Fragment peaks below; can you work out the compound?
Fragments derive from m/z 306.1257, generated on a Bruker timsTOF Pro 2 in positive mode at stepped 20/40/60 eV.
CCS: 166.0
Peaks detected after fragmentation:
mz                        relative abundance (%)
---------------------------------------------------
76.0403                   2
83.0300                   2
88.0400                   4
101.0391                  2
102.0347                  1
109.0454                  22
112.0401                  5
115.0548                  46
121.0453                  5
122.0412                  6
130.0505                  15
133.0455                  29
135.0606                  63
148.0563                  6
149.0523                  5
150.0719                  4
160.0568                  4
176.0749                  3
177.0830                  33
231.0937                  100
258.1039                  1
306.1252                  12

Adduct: [M+H]+
Formula: C15H16FN3O3
Smiles: O=C(CO)NCCc1nc(C2(c3ccccc3F)CC2)no1
